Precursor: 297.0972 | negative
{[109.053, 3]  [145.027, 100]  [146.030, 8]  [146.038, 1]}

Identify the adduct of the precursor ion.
[M-H]-
Candidate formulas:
C8H19N4O6P (+0.9 ppm), C13H13F3N4O (+1.1 ppm), C12H17F3O5 (+5.6 ppm), C11H19FO8 (-6.4 ppm), C8H20ClN6O2P (-9.8 ppm); 38 CHNOPSFCl formulas within 10 ppm
State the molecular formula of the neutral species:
C13H13F3N4O
Proposed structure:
Cc1nnc(CNC(=O)c2ccc(C(F)(F)F)cc2)n1C
Which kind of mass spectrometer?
Bruker timsTOF Pro 2
Which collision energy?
40 eV
CCS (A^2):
167.7
